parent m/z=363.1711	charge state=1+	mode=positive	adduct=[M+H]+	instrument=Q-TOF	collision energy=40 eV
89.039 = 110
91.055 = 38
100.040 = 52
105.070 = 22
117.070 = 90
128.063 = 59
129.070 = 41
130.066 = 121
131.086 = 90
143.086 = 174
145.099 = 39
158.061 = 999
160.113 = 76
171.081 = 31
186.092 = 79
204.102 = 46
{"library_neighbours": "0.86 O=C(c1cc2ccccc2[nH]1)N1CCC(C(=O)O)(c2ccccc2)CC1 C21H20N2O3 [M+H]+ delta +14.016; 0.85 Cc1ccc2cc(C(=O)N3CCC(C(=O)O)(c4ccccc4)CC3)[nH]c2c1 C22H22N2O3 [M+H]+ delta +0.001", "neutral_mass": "362.1630", "formula": "C22H22N2O3", "fragments": "186.092 C12H12NO+; 160.113 C11H14N+; 158.061 C10H8NO+; 143.086 C11H11+; 131.086 C10H11+; 130.066 C9H8N+; 117.070 C9H9+; 89.039 C7H5+", "smiles": "Cn1c(C(=O)N2CCC(C(=O)O)(c3ccccc3)CC2)cc2ccccc21"}
